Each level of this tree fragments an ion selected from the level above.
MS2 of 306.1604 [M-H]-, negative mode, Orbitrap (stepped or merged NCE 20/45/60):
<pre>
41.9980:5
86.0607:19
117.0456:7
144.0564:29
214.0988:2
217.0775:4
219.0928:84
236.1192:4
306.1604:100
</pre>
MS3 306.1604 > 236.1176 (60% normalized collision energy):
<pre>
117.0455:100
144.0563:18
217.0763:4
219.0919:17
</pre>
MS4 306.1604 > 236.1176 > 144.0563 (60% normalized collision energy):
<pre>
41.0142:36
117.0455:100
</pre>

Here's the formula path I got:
C19H20N3O- -(C4H6O)-> C15H14N3- -(C7H8)-> C8H6N3-
Formula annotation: C19H21N3O. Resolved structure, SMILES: CC(C)C(=O)NC(Cc1ccccc1)c1nc2ccccc2[nH]1.
